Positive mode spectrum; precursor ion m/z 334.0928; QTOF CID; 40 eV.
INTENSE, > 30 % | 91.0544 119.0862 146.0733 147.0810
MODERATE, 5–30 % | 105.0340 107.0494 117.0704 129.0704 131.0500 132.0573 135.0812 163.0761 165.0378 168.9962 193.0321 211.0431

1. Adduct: [M+H]+
2. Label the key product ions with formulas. 193.0321 C10H9O2S+, 147.0810 C10H11O+, 132.0573 C9H8O+, 129.0704 C10H9+, 117.0704 C9H9+, 107.0494 C7H7O+, 105.0340 C7H5O+, 91.0544 C7H7+
3. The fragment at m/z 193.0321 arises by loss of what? C4H9F2NO2
4. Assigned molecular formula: C14H17F2NO4S
5. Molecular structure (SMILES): CC1(C)Cc2cccc(S(=O)(=O)N3CC(OC(F)F)C3)c2O1
6. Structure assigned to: 3-(difluoromethoxy)-1-[(2,2-dimethyl-2,3-dihydro-1-benzofuran-7-yl)sulfonyl]azetidine
